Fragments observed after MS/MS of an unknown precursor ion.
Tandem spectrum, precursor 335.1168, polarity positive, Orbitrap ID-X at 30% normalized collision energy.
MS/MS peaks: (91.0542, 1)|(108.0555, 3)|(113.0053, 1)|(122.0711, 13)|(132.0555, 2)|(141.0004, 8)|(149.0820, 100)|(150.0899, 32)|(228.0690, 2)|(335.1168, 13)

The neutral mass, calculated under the [M+H]+ assumption, is 335.1168 - 1.0073 = 334.1095 Da.
My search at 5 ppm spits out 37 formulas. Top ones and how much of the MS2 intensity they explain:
C10H19ClN8OS +1.2 ppm, 100%
C15H18N4O3S -1.3 ppm, 100%
C12H19FN4O4S -4.7 ppm, 100%
Result: C15H18N4O3S (-1.3 ppm, RDBE 9). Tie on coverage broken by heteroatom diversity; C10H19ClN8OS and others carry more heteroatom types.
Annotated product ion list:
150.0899 C7H10N4+, loss of C8H9O3S
149.0820 C7H9N4+, loss of C8H10O3S
141.0004 C6H5O2S+, loss of C9H14N4O
122.0711 C6H8N3+, loss of C9H11NO3S
Matched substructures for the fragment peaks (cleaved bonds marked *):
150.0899 *NCCn1ccn2nccc12
149.0820 *NCCn1ccn2nccc12
141.0004 *c1ccccc1S(*)(=O)=O
122.0711 *Cn1ccn2nccc12
So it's CCOc1ccccc1S(=O)(=O)NCCn1ccn2nccc12, which fits C15H18N4O3S.
